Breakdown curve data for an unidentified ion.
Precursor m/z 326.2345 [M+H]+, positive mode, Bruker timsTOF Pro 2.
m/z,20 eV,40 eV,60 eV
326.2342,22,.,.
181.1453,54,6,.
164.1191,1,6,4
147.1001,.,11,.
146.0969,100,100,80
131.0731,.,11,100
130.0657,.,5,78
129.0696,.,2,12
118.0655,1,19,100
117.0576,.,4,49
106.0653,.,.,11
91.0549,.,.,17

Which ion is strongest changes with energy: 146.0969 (C10H12N+) at the low end, 131.0731 (C9H9N+) at the high end.
- Formula: C19H27N5
- Structure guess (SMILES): CC(C)c1nnc2n1CC(NC1CCCNc3ccccc31)CC2
